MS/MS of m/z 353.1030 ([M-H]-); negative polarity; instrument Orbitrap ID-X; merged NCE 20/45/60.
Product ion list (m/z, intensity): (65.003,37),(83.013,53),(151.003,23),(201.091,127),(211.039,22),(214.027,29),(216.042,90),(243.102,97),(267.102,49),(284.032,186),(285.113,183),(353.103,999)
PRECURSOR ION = C20H17O6-
FRAGMENTS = 284.032 C15H8O6-
DIAGNOSTIC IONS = 151.003 = flavonoid A-ring RDA ion (1,3A-)
FORMULA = C20H18O6
GROUPS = phenol; benzene ring; prenyl
SMILES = CC(C)=CCc1c(O)ccc(-c2coc3cc(O)cc(O)c3c2=O)c1O
NAME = Licoisoflavone A
MAIN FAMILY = Fabaceae
